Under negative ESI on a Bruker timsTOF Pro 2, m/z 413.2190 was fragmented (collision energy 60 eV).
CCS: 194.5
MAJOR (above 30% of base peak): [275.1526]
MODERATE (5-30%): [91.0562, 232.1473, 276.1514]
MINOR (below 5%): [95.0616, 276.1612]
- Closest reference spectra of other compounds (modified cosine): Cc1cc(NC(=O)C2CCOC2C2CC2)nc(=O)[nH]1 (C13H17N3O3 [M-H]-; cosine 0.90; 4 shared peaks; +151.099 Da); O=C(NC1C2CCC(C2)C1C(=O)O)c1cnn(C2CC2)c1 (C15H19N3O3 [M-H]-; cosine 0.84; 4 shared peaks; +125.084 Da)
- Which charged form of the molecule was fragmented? [M+HCOO]-
- Give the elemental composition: C21H28N4O2
- Formula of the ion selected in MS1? C22H29N4O4-
- Proposed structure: CC1CN(C(=O)c2cn[nH]c2CC)CC1CCNC(=O)Cc1ccccc1
